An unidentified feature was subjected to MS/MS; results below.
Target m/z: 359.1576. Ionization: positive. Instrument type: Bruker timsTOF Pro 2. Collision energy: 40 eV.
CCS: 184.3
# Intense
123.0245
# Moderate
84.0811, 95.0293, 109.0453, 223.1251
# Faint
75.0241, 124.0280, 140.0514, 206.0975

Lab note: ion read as [M+H]+, so M = 359.1576 - 1.0073 = 358.1503 Da.
Accurate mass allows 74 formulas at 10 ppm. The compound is C20H20F2N2O2 (+2.9 ppm, 11 rings plus double bonds).
Observed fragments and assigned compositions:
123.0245 C7H4FO+, loss of C13H17FN2O
109.0453 C7H6F+, loss of C13H15FN2O2; fluorobenzyl
95.0293 C6H4F+, loss of C14H17FN2O2
84.0811 C5H10N+, loss of C15H11F2NO2; tetrahydropyridinium (piperidine type)
Assign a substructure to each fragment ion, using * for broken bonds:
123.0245 *C(=O)c1ccc(F)cc1
109.0453 *Cc1cccc(F)c1
84.0811 *C1CCN(*)CC1
Verdict: O=C(NC1CCN(C(=O)Cc2cccc(F)c2)CC1)c1ccc(F)cc1 (formula C20H20F2N2O2).
